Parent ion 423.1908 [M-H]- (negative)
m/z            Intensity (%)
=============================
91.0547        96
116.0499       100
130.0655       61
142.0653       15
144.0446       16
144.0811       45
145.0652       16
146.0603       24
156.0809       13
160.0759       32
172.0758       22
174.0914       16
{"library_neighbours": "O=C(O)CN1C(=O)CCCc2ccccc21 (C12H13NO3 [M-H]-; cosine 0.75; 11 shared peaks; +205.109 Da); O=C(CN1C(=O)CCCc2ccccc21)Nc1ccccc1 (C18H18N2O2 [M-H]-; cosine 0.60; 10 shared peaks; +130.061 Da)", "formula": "C24H28N2O5", "smiles": "CCOC(=O)C(CCc1ccccc1)NC1CCc2ccccc2N(CC(=O)O)C1=O", "name": "benazepril", "instrument": "Orbitrap ID-X", "collision_energy": "NCE 60"}
